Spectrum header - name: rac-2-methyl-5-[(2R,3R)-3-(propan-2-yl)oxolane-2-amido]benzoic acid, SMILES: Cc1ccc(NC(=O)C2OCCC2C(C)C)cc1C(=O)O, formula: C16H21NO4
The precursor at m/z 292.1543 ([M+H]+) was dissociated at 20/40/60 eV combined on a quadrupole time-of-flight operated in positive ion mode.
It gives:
strong (>30%): 83.086 113.097
medium (5-30%): 95.086 274.145
weak (<5%): 69.071 77.040 132.045 292.155
CCS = 172.1
